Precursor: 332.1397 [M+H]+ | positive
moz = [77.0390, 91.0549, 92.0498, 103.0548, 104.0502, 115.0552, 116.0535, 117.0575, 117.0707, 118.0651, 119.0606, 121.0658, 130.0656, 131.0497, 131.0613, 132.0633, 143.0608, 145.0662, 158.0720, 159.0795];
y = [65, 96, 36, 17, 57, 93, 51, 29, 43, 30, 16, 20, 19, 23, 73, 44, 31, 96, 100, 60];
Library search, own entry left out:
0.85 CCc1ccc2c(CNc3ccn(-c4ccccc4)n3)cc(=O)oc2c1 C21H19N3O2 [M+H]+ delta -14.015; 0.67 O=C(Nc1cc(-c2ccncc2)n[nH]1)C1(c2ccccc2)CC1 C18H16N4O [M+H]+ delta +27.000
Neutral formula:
C20H17N3O2
Write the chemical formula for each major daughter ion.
158.0720 C9H8N3+; 145.0662 C10H9O+; 143.0608 C9H7N2+; 131.0497 C9H7O+; 130.0656 C9H8N+; 117.0707 C9H9+; 115.0552 C9H7+; 77.0390 C6H5+
Unsaturation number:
14
Top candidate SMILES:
Cc1ccc2c(CNc3ccn(-c4ccccc4)n3)cc(=O)oc2c1
Which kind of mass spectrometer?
Bruker timsTOF Pro 2
Which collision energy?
60 eV
Collision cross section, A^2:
178.6
